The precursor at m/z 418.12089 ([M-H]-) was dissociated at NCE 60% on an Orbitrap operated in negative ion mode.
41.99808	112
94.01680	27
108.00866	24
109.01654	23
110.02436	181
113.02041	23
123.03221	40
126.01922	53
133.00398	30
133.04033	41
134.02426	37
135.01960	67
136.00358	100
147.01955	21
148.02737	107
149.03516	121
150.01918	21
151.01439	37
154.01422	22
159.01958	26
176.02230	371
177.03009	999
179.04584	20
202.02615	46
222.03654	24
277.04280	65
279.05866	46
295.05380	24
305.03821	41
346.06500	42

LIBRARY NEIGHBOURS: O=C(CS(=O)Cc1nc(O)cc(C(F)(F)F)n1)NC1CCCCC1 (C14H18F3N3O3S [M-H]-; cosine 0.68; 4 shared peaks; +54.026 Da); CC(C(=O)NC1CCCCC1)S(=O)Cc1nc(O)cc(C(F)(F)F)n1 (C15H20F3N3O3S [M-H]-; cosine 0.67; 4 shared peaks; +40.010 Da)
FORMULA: C20H19F2N3O5
PRECURSOR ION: C20H18F2N3O5-
FRAGMENTS: 177.03009 C8H5N2O3-, 176.02230 C8H4N2O3-, 149.03516 C7H5N2O2-, 110.02436 C5H4NO2-, 41.99808 CNO-
DIAGNOSTIC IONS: 41.99808 = cyanate
CLASS: Pyridinecarboxylic acids and derivatives
SMILES: CC1CCOC2Cn3cc(C(=O)NCc4ccc(F)cc4F)c(=O)c(O)c3C(=O)N12
NAME: Dolutegravir
